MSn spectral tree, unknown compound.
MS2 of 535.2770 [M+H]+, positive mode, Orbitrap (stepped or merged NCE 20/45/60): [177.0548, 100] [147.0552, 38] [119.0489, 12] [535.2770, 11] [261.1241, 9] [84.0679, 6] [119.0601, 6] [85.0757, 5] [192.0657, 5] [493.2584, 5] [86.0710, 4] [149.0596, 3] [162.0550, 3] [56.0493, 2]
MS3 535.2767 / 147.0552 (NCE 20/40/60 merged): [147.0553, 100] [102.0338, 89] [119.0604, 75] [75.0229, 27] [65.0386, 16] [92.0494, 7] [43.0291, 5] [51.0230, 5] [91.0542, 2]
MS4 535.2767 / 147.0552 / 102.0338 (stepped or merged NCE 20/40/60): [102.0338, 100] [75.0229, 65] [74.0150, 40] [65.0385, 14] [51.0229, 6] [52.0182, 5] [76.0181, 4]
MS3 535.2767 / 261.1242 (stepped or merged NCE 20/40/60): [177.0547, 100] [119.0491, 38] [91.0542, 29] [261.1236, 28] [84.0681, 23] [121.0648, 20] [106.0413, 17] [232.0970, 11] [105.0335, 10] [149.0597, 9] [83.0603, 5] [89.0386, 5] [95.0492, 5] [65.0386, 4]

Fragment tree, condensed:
C27H35N8O4+, minus C19H28N6O3 gives C8H7N2O+, minus CH3NO gives C7H4N+
C27H35N8O4+, minus C13H18N6O gives C14H17N2O3+
Identify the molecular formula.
C27H34N8O4
Structure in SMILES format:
C(=N)(N)N1CCN(Cc2cc(C(=O)OC)cc(C(=O)N3CCN(C(=O)c4ccc(C(=N)N)cc4)CC3)c2)CC1
